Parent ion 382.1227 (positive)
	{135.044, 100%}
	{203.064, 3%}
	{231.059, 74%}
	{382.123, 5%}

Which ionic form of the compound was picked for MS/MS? [M+H]+. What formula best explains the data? C20H19N3O3S. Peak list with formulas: 231.059 C12H11N2OS+, 135.044 C8H7O2+. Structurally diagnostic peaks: 135.044 = methylenedioxybenzyl or methoxybenzoyl. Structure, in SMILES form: Cc1ccccc1-n1ccnc1SCC(=O)NCc1ccc2c(c1)OCO2. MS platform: Orbitrap ID-X. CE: NCE 30.
